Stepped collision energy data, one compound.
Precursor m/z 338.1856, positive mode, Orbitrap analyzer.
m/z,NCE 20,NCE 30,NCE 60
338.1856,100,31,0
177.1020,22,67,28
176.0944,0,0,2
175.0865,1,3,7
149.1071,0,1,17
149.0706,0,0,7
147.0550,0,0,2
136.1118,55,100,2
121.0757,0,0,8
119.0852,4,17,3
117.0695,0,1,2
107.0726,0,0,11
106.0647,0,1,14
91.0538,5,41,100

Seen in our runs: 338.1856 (C20H24N3O2+) tops the low-energy scan, 91.0538 (C7H7+) tops the high-energy scan.
{"adduct": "[M+H]+", "fragments": "177.1020 C10H13N2O+; 149.1071 C9H13N2+; 136.1118 C9H14N+; 119.0852 C9H11+; 107.0726 C7H9N+; 106.0647 C7H8N+; 91.0538 C7H7+", "formula": "C20H23N3O2", "smiles": "CCN1C(=O)Cc2cc(NC(=O)NCCCc3ccccc3)ccc21"}
